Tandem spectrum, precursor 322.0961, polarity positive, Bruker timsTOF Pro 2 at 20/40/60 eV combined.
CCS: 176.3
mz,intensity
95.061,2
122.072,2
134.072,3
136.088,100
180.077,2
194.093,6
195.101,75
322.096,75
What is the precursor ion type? [M+H]+
Formula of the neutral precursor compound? C15H16ClN3O3
Major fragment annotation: 136.088 C7H10N3+; 134.072 C7H8N3+
Compound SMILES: COC(=O)C1CCc2nnc(COc3ccc(Cl)cc3)n2C1
